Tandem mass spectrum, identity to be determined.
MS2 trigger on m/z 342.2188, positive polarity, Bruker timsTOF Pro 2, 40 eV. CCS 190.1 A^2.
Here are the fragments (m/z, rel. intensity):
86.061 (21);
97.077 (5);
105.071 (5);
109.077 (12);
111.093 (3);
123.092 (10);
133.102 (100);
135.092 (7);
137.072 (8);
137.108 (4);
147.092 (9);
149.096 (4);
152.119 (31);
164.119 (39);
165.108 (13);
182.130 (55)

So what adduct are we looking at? [M+H]+. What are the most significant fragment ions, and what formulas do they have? 182.130 C9H16N3O+; 164.119 C9H14N3+; 152.119 C8H14N3+; 147.092 C9H11N2+; 133.102 C10H13+; 123.092 C7H11N2+; 109.077 C6H9N2+; 86.061 C4H8NO+. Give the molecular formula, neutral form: C20H27N3O2. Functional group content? amide; benzene ring; pyrazole. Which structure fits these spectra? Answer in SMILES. Cc1nn(C)cc1C1OCCC1NC(=O)Cc1cccc(C(C)C)c1.
